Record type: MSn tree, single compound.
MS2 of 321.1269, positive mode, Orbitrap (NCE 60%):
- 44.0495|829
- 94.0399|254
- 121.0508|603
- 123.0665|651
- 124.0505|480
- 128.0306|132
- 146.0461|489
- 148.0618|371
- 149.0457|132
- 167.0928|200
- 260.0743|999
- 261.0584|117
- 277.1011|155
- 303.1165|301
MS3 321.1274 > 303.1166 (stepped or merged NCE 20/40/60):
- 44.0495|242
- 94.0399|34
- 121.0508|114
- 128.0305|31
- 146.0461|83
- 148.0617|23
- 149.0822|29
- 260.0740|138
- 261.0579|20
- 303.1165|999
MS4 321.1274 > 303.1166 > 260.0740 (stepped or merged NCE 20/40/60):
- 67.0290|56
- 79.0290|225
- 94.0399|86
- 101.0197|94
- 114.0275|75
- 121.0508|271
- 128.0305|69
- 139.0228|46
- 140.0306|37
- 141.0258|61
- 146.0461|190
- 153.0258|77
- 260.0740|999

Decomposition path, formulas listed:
C14H15F2N6O+ -(H2O)-> C14H13F2N6+ -(C2H5N)-> C12H8F2N5+
How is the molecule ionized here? [M+H]+
So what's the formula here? C14H14F2N6O
Elucidated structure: Fc1ccc(Nc2nc(NCCO)c3cnn(C)c3n2)cc1F
